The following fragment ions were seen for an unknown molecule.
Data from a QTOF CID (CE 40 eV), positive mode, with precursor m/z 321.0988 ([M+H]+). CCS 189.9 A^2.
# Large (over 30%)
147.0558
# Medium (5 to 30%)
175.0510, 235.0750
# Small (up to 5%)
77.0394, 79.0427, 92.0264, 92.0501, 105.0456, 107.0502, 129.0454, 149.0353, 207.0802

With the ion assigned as [M+H]+, the free molecule has mass 321.0988 - 1.0073 = 320.0915.
Exam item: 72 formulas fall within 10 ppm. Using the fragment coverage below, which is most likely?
C10H12N10OS -0.3 ppm, 100%
C14H13FN4O4 -1.7 ppm, 100%
C17H12N4O3 +1.8 ppm, 100%
C15H17N2O4P -3.3 ppm, 100%
C12H13ClN8O +4.5 ppm, 100%
Tied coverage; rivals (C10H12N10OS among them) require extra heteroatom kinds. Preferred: C17H12N4O3, +1.8 ppm, RDBE 14.
With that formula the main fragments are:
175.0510 C9H7N2O2+, loss of C8H6N2O
147.0558 C8H7N2O+, loss of C9H6N2O2
Here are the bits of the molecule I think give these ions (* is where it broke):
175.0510 *c1nc(-c2ccc(OC)cc2)no1
147.0558 *c1cc(-c2ccncc2)on1
Compound: COc1ccc(-c2noc(-c3cc(-c4ccncc4)on3)n2)cc1; Formula: C17H12N4O3
